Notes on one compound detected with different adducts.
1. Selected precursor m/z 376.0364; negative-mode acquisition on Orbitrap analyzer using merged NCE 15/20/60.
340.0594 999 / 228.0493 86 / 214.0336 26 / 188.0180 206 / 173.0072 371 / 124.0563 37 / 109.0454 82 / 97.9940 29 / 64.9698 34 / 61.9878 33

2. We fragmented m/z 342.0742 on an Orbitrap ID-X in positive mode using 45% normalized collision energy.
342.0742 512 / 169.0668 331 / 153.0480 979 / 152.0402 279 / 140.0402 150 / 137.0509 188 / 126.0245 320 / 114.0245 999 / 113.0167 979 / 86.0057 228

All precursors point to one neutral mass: 341.0670 from 376.0364 as [M+Cl]-, 341.0669 from 342.0742 as [M+H]+.
1. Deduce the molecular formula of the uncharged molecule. C14H16FN3O2S2
2. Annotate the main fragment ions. from the [M+Cl]- precursor, 340.0594 C14H15FN3O2S2-, 109.0454 C7H6F-, 64.9698 HO2S-
3. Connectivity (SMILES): Cc1cc(S(=O)(=O)NC2CCN(c3nccs3)C2)ccc1F
